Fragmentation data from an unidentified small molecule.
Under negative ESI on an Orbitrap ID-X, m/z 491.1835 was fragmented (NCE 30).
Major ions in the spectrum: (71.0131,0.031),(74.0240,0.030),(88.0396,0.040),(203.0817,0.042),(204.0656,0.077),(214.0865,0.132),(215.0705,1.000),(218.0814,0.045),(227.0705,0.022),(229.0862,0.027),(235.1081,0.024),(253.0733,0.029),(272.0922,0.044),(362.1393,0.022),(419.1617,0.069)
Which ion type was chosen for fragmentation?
[M-H]-
MolecularFormula:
C27H28N2O7
Proper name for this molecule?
EiM07-17364
Resolved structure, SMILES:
Cc1c(OCC(=O)NC(Cc2ccccc2)C(=O)NCCC(=O)O)ccc2c3c(c(=O)oc12)CCC3
